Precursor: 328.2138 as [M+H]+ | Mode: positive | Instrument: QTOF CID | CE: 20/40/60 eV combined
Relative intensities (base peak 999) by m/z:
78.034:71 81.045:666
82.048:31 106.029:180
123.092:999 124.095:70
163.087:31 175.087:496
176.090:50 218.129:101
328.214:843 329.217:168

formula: C18H25N5O
smiles: CC(C)n1ccnc1CN1CCCN(C(=O)c2ccncc2)CC1
name: 1-{[1-(propan-2-yl)-1H-imidazol-2-yl]methyl}-4-(pyridine-4-carbonyl)-1,4-diazepane
